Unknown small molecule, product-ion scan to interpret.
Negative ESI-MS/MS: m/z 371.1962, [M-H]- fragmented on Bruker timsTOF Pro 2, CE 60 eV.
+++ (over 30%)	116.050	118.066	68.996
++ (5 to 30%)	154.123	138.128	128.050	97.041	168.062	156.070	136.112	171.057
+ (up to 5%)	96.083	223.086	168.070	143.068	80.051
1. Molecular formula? C19H27F3N2O2
2. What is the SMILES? O=C(NC(Cc1ccccc1)C(F)(F)F)N1CCC(C(C)(C)C)C(O)C1
